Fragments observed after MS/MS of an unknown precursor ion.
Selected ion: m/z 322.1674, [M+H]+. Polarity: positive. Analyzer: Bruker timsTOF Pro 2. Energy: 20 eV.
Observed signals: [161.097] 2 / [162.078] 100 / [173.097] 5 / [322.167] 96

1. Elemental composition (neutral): C18H19N5O
2. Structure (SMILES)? COc1cccc(C2=CCN(c3ncnc4c3cnn4C)CC2)c1
